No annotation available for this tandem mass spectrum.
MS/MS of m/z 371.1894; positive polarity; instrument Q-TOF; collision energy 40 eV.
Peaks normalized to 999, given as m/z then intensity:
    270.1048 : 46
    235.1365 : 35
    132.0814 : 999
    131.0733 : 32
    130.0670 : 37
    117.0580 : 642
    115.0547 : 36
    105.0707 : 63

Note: [M+H]+ assumed; M = 371.1894 - 1.0073 = 370.1821 Da.
Mass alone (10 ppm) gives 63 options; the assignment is C22H27ClN2O, error +2.5 ppm, RDBE 10.
Fragment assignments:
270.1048 C17H17ClN+, loss of C5H11NO
132.0814 C9H10N+, loss of C13H18ClNO
130.0670 C9H8N+, loss of C13H20ClNO
117.0580 C8H7N+, loss of C14H21ClNO
105.0707 C8H9+, loss of C14H19ClN2O
In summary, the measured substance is OC1CCN(Cc2cccc(NC3CC(c4ccccc4Cl)C3)c2)CC1, of composition C22H27ClN2O.
